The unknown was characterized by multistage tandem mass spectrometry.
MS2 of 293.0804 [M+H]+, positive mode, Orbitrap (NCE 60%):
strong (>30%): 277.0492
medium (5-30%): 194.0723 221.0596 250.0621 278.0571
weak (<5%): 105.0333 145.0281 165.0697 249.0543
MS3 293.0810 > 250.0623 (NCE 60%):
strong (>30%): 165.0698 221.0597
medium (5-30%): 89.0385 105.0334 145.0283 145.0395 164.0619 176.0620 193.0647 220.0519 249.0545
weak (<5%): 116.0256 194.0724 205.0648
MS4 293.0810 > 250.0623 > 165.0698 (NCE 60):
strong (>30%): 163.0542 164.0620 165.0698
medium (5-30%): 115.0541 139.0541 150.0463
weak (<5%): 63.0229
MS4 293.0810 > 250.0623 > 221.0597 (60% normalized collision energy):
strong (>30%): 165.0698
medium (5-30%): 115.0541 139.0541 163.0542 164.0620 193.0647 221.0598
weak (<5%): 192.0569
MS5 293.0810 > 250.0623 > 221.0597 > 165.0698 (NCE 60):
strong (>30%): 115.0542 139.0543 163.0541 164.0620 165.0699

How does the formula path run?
C18H13O4+ -(C2H3O)-> C16H10O3+ -(CHO)-> C15H9O2+ -(C2O2)-> C13H9+
Formula	C18H12O4
Class	Flavonoids
Np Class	Shikimates and Phenylpropanoids; Flavonoids; Flavonols
Smiles	COc1c(-c2ccccc2)oc2c(ccc3occc32)c1=O
Name	Karanjin
Main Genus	Pongamia
